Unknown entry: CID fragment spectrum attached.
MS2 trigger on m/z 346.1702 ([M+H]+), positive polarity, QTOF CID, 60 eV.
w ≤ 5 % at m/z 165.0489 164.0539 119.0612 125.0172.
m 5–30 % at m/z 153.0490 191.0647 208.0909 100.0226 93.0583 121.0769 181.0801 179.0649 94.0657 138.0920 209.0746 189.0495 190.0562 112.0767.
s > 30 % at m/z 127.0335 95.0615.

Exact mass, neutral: 345.1623
Precursor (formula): C17H24N5OS+
m/z 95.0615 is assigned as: C5H7N2+
If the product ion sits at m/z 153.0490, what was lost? C10H15N3O
Which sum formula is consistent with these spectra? C17H23N5OS
RDBE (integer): 9
List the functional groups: amide, aniline nitrogen, pyridine, piperidine, thiazole
Give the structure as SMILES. Cc1csc(N2CCC(C(=O)NCCNc3ccncc3)CC2)n1
